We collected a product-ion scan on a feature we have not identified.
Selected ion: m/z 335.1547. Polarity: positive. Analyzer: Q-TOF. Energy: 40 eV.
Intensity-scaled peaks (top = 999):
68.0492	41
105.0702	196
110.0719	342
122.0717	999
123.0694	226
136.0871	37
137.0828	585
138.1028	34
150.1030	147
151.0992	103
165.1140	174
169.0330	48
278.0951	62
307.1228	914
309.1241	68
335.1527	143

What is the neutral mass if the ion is [M+H]+? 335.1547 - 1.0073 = 334.1474 Da.
Formula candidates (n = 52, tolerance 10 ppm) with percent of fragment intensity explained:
C9H22N10S2 +1.2 ppm, 97%
C16H22N4O2S +3.2 ppm, 98%
C14H24FN2O4P +4.9 ppm, 98%
C11H23ClN8S +5.8 ppm, 98%
C16H22N4O2S or C11H23ClN8S? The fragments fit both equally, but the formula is C16H22N4O2S (+3.2 ppm, RDBE 8).
Fragment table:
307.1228 C14H19N4O2S+, loss of ethylene (C2H4)
278.0951 C13H16N3O2S+, loss of C3H7N
165.1140 C8H13N4+, loss of C8H10O2S
151.0992 C7H11N4+, loss of C9H12O2S
150.1030 C8H12N3+, loss of C8H11NO2S
137.0828 C6H9N4+, loss of C10H14O2S
122.0717 C6H8N3+, loss of C10H15NO2S
110.0719 C5H8N3+, loss of C11H15NO2S
105.0702 C8H9+, loss of C8H14N4O2S
Here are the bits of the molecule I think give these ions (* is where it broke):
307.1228 *c1cccc(S(=O)(=O)NCc2nnc(C3CCC3)n2C)c1
165.1140 *NCc1nnc(C2CCC2)n1C
151.0992 *NCc1nnc(C2CCC2)n1*
150.1030 *Cc1nnc(C2CCC2)n1C
The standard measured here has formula C16H22N4O2S and structure CCc1cccc(S(=O)(=O)NCc2nnc(C3CCC3)n2C)c1.
